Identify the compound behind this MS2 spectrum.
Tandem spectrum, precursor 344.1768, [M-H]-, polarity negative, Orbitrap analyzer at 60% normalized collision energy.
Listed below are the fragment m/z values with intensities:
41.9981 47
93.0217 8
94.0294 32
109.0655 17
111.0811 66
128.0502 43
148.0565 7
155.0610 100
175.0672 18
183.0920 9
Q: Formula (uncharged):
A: C19H24FN3O2
Q: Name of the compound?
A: 2-fluoro-N-[(2-hydroxy-1-methylcyclohexyl)methyl]-5-(1-methyl-1H-pyrazol-4-yl)benzamide
Q: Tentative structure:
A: Cn1cc(-c2ccc(F)c(C(=O)NCC3(C)CCCCC3O)c2)cn1
